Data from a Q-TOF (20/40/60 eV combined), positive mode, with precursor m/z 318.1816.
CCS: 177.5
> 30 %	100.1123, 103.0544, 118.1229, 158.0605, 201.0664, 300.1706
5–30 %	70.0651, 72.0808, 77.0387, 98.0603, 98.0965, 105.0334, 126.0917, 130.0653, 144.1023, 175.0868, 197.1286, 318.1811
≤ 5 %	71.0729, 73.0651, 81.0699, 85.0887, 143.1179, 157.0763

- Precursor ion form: [M+H]+
- Which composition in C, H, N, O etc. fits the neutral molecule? C17H23N3O3
- Compound: 3-ethyl-3-(2-hydroxy-2-methylpropyl)-1-[(2-phenyl-1,3-oxazol-4-yl)methyl]urea
- Structure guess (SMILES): CCN(CC(C)(C)O)C(=O)NCc1coc(-c2ccccc2)n1
